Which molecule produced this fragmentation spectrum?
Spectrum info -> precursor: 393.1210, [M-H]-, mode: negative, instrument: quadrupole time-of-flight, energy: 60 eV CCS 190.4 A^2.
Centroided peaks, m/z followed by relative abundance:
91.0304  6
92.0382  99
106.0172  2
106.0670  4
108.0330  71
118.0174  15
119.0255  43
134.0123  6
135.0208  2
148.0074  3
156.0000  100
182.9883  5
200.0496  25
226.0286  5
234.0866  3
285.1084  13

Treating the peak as [M-H]- leaves a neutral of 393.1210 + 1.0073 = 394.1283 Da.
159 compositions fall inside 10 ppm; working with C15H21F3N4O3S (-0.9 ppm; RDBE 6).
Main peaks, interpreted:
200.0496 C7H10N3O2S-, loss of C8H10F3NO
119.0255 C6H3N2O-, loss of C9H17F3N2O2S
118.0174 C6H2N2O-, loss of C9H18F3N2O2S
92.0382 C5H4N2-, loss of C10H16F3N2O3S
91.0304 C5H3N2-, loss of C10H17F3N2O3S
Fragment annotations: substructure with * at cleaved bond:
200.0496 *Nc1ccc(S(=O)(=O)N(C)C)cn1
119.0255 *C(=O)Nc1ccc(*)cn1
118.0174 *C(=O)Nc1ccc(*)cn1
92.0382 *Nc1ccc(*)cn1
Verdict: N-[5-(dimethylsulfamoyl)pyridin-2-yl]-2,2-dimethyl-3-(trifluoromethyl)pyrrolidine-1-carboxamide, formula C15H21F3N4O3S, SMILES CN(C)S(=O)(=O)c1ccc(NC(=O)N2CCC(C(F)(F)F)C2(C)C)nc1.
